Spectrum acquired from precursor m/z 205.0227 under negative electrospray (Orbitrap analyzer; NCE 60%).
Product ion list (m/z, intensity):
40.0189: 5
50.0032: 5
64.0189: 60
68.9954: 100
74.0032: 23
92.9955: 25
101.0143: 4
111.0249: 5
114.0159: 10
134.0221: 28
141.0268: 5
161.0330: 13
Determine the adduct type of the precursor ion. [M-H]-. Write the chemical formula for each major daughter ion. 161.0330 C6H4F3N2-, 74.0032 C5N-, 68.9954 CF3-. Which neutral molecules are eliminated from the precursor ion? CO2 (carbon dioxide) to 161.0330. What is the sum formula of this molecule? C7H5F3N2O2. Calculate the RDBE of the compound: 5. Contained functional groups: carboxylic acid, pyridine, trifluoromethyl. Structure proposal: Nc1nccc(C(F)(F)F)c1C(=O)O. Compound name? 2-AMINO-4-(TRIFLUOROMETHYL)NICOTINIC ACID.
